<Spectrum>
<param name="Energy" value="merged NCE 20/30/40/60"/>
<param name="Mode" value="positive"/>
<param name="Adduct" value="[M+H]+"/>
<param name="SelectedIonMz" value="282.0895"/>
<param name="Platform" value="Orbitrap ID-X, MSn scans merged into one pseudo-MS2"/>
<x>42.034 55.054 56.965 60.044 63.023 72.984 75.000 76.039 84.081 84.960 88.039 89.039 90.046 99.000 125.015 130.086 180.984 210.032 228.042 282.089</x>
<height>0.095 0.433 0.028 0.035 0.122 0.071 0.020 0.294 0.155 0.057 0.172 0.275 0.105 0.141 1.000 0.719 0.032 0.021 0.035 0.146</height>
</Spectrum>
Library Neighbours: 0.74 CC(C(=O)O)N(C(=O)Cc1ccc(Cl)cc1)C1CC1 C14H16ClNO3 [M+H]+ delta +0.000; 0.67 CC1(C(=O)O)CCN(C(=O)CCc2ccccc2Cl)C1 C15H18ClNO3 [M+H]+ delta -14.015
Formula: C14H16ClNO3
Fragments: 130.086 C6H12NO2+; 125.015 C7H6Cl+; 89.039 C7H5+; 76.039 C2H6NO2+; 55.054 C4H7+
Diagnostic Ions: 125.015 = chlorobenzyl
Groups: carboxylic acid; amide; benzene ring; aryl chloride
Smiles: O=C(O)CN(CC1CC1)C(=O)Cc1ccc(Cl)cc1
